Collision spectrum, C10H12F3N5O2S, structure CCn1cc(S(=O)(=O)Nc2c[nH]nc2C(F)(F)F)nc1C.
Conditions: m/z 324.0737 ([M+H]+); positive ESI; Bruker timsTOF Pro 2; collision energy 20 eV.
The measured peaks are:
(173.0383;100) [C6H9N2O2S+]
(324.0739;53) [C10H13F3N5O2S+]
(304.0675;17) [C10H12F2N5O2S+]
(191.0488;5)
(217.0962;5)
CCS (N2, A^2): 163.3
